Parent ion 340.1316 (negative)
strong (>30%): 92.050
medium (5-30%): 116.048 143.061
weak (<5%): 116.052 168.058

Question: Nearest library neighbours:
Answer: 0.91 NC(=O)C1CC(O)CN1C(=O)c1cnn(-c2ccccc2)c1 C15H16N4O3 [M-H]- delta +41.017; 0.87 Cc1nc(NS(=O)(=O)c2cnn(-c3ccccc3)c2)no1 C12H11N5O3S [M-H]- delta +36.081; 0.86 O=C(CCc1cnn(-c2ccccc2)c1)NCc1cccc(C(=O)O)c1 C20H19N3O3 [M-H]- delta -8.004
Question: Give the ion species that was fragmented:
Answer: [M-H]-
Question: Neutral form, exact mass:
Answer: 341.1376
Question: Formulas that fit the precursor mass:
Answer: C16H24NO5P (-1.0 ppm), C10H24ClN7O2S (-3.5 ppm), C18H19N3O4 (+3.9 ppm), C11H21F6N3S (+8.3 ppm); 54 CHNOPSFCl formulas within 10 ppm
Question: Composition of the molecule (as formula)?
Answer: C18H19N3O4
Question: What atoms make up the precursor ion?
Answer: C18H18N3O4-
Question: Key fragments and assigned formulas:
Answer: 143.061 C9H7N2-, 116.052 C8H6N-, 92.050 C6H6N-
Question: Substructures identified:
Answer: carboxylic acid; amide; benzene ring; pyrrolidine; pyrazole
Question: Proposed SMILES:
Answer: C1N(C(=O)c2ccn(-c3ccccc3)n2)CC2COCCC12C(=O)O
Question: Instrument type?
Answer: Bruker timsTOF Pro 2
Question: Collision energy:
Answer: 60 eV
Question: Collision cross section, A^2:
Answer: 195.6
